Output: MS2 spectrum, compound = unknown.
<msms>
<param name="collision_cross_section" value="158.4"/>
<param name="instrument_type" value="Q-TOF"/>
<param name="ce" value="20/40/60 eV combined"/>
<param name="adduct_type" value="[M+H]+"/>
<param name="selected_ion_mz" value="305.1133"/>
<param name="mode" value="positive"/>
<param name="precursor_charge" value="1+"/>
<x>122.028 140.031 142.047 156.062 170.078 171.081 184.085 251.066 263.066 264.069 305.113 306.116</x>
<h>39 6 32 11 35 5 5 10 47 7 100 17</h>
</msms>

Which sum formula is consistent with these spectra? C13H18F2N2O2S
Anyone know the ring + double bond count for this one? 5
Propose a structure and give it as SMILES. CC1CCN(c2ccc(F)cc2F)CCN1S(C)(=O)=O
